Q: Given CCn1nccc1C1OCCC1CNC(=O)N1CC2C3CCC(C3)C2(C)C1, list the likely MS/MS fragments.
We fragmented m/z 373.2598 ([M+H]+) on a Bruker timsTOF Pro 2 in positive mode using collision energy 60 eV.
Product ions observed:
| m/z | rel. int. | ion |
|---|---|---|
| 77.039 | 188 | C6H5+ |
| 79.055 | 253 | C6H7+ |
| 91.055 | 222 | C7H7+ |
| 93.071 | 517 | C7H9+ |
| 94.066 | 253 | C6H8N+ |
| 107.086 | 359 | C8H11+ |
| 109.077 | 153 | C6H9N2+ |
| 121.077 | 749 | C7H9N2+ |
| 121.102 | 172 | C9H13+ |
| 135.117 | 413 | C10H15+ |
| 136.100 | 164 | C8H12N2+ |
| 137.108 | 382 | C8H13N2+ |
| 149.107 | 315 | C9H13N2+ |
| 167.118 | 999 | C9H15N2O+ |
| 178.123 | 654 | C11H16NO+ |
| 179.120 | 189 | C10H15N2O+ |
